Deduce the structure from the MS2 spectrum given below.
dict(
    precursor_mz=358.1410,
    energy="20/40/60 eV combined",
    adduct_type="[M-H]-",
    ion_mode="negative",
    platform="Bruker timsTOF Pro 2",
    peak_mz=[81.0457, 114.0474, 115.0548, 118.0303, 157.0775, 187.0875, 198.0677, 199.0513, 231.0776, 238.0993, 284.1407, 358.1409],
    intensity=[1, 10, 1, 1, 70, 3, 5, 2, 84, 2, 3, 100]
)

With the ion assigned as [M-H]-, the free molecule has mass 358.1410 + 1.0073 = 359.1483.
formula_candidates=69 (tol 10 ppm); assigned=C18H21N3O5; error=+0.4 ppm; rdbe=10
Explained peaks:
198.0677 C11H8N3O-, loss of C7H12O4
157.0775 C10H9N2-, loss of C8H11NO5
Suggested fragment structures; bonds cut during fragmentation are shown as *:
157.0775 *c1ccccc1-c1nn(C)cc1*
So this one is 2-{4-[3-(2-methoxyphenyl)-1-methyl-1H-pyrazole-4-carbonyl]morpholin-2-yl}acetic acid, C18H21N3O5, with SMILES COc1ccccc1-c1nn(C)cc1C(=O)N1CCOC(CC(=O)O)C1.
